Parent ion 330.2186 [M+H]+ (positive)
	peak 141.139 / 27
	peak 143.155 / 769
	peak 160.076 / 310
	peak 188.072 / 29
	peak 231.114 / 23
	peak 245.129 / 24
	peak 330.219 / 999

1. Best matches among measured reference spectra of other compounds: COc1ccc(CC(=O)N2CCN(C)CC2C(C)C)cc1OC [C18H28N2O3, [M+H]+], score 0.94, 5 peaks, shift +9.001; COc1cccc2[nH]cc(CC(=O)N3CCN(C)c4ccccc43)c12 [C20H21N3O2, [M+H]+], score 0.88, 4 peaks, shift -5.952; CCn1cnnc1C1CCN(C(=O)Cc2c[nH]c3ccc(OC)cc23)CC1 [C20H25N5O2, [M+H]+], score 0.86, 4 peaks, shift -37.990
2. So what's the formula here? C19H27N3O2
3. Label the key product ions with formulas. 160.076 C10H10NO+, 143.155 C8H19N2+
4. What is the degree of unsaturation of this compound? 8
5. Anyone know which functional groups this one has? amide, methoxy, tertiary amine, benzene ring, indole, piperazine
6. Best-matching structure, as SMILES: COc1ccc2[nH]cc(CC(=O)N3CCN(C)CC3C(C)C)c2c1
7. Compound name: 2-(5-methoxy-1H-indol-3-yl)-1-[4-methyl-2-(propan-2-yl)piperazin-1-yl]ethan-1-one
8. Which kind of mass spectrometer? Bruker timsTOF Pro 2
9. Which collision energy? 20 eV
10. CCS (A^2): 177.6
